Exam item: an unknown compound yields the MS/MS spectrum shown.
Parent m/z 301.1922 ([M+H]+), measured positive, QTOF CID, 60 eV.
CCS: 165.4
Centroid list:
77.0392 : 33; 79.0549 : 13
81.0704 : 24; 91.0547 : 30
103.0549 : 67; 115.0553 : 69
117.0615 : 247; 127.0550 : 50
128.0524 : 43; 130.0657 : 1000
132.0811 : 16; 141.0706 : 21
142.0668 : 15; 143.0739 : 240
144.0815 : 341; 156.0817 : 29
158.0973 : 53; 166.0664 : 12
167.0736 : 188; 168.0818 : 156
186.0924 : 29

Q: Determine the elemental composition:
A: C18H24N2O2
Q: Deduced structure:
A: O=C(CCCc1c[nH]c2ccccc12)NCC1CCCOC1
